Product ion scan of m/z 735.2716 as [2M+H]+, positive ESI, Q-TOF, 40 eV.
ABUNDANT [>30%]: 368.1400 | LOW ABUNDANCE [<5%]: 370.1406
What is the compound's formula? C15H21N5O4S. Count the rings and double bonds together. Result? 8.
